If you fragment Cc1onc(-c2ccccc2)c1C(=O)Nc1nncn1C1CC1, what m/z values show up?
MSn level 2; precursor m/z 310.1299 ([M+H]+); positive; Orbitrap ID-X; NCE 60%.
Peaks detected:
>30%:
144.0441 [C9H6NO+]
5-30%:
43.0177 77.0383 [C6H5+] 95.0488 116.0492 [C8H6N+] 125.0819 [C5H9N4+]
<5%:
105.0444 136.0866
